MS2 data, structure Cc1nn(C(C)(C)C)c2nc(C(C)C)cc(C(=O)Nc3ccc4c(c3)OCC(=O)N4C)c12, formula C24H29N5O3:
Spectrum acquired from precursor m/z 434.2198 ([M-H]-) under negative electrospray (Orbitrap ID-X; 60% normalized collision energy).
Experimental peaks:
41.9984	5
134.0364	3
145.0776	4
147.0569	9
161.0361	33
173.0963	100
174.1042	14
175.0520	5
189.0313	2
205.0863	16
230.1670	17
